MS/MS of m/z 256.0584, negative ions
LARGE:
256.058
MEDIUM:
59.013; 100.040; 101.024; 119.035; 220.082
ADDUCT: [M+Cl]-
FORMULA: C8H15NO6
FRAGMENTS: 220.082 C8H14NO6-; 119.035 C4H7O4-; 101.024 C4H5O3-; 100.040 C4H6NO2-; 59.013 C2H3O2-
NEUTRAL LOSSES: ClH (hydrogen chloride) to 220.082
RDBE: 2
CLASS: Organic oxygen compounds > Organooxygen compounds > Carbohydrates and carbohydrate conjugates
NP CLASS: Carbohydrates / Aminosugars and aminoglycosides
GROUPS: amide, alcohol
SMILES: O1C(O)C(NC(C)=O)C(O)C(O)C1CO
REPORTED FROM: Homo sapiens, Escherichia coli, Caenorhabditis elegans
INSTRUMENT: Orbitrap ID-X
COLLISION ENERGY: merged NCE 15/20/60
